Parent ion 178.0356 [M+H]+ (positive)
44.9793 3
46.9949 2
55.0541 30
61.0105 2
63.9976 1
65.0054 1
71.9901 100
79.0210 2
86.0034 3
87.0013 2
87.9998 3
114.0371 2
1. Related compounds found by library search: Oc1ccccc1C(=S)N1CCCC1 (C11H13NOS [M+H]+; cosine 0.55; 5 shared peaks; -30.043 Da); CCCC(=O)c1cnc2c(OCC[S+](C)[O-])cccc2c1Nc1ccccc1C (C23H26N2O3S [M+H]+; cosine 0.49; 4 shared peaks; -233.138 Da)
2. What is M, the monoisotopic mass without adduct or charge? 177.0282
3. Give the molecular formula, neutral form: C6H11NOS2
4. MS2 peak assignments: 71.9901 C2H2NS+, 55.0541 C4H7+
5. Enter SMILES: C[S+]([O-])CCCCN=C=S
6. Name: 4-Methylsulfinylbutyl isothiocyanate
7. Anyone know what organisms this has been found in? Brassica oleracea, Raphanus sativus, Arabidopsis thaliana
8. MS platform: Orbitrap ID-X
9. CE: NCE 60
